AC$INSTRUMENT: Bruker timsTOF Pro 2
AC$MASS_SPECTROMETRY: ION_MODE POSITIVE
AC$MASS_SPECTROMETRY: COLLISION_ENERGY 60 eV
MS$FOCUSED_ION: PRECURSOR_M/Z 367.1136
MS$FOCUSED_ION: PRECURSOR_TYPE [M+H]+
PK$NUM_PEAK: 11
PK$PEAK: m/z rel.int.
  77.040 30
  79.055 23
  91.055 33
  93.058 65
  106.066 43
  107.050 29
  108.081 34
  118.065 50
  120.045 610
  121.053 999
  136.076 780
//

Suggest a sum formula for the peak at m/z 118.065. C8H8N+. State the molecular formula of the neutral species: C17H19FN2O4S. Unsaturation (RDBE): 9. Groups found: amide, methoxy, aniline nitrogen, sulfonamide, benzene ring, aryl fluoride. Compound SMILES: C(=O)(CN(c1ccccc1OC)S(=O)(=O)c1ccc(F)cc1)NCC.
